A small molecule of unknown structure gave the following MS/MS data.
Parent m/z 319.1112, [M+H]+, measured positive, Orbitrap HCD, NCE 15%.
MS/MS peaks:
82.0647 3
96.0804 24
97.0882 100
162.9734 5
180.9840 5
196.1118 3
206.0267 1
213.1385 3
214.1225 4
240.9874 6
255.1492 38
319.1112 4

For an [M+H]+ ion, the uncharged species has mass 319.1112 - 1.0073 = 318.1039 Da.
Exam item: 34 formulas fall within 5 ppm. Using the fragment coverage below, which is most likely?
C16H18N2O3S +0.3 ppm, 92%
C8H20ClFN6O2S -0.6 ppm, 90%
C11H21F3N2OS2 -2.6 ppm, 72%
C13H19FN2O4S -3.2 ppm, 72%
C10H19N6O2PS +3.6 ppm, 72%
The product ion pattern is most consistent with C16H18N2O3S (mass error +0.3 ppm, RDBE 9).
Top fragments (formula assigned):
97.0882 C6H11N+, loss of C10H8NO3S
96.0804 C6H10N+, loss of C10H9NO3S
82.0647 C5H8N+, loss of C11H11NO3S
Assign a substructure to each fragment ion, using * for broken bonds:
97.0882 *N1CCCC2CC21
96.0804 *N1CCCC2CC21
Everything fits Cc1nc(S(=O)(=O)N2CCCC3CC32)c(-c2ccccc2)o1, a C16H18N2O3S molecule.
